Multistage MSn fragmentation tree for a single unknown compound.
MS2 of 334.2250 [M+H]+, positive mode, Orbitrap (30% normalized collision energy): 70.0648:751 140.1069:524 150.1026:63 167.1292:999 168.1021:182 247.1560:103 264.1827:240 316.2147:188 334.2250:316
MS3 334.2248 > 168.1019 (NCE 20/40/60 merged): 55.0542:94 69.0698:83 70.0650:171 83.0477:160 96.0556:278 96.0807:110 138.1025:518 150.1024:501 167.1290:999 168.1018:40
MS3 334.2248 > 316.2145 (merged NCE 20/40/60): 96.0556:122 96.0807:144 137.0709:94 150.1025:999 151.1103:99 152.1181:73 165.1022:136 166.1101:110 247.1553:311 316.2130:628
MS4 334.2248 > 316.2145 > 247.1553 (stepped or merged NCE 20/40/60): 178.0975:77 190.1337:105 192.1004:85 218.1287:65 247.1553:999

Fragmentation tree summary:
C17H28N5O2+ -(C8H14N4)-> C9H14NO2+
C17H28N5O2+ -(H2O)-> C17H26N5O+ -(C4H7N)-> C13H19N4O+
1. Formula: C17H27N5O2
2. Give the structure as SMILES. CCCC(=O)N1CCCC1C(=O)NCc1nnc2n1CCCCC2
